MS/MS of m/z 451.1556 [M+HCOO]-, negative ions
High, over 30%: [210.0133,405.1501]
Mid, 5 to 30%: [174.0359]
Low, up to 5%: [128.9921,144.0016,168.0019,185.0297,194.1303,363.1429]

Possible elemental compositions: C20H24ClFN4O2 (+0.5 ppm), C19H24FN4O3P (+1.0 ppm), C13H24ClFN10S (-1.2 ppm), C16H26N2O10 (-3.3 ppm); 156 CHNOPSFCl formulas within 10 ppm
Based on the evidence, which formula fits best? C20H24ClFN4O2
Q: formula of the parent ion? C21H25ClFN4O4-
MS2 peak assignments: 405.1501 C20H23ClFN4O2-, 210.0133 C10H6ClFNO-, 185.0297 C8H7ClFN2-, 174.0359 C10H5FNO-
Which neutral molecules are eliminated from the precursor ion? CH2O2 (formic acid from the adduct) to 405.1501
Can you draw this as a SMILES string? Cc1nn(C(C)C)c(C)c1CC(=O)NC1CC(=O)N(c2ccc(Cl)c(F)c2)C1
MS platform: Bruker timsTOF Pro 2
Collision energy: stepped 20/40/60 eV
Collision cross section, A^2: 212.8
